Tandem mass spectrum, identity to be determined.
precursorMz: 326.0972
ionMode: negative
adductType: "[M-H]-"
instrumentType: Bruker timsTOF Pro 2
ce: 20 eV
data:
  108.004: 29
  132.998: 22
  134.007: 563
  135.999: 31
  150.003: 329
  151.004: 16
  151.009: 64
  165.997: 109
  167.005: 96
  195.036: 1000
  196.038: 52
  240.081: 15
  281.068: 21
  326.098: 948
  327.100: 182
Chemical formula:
C17H17N3O2S
Molecular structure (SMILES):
CCONC(=O)c1ccc(SCc2cn3ccccc3n2)cc1
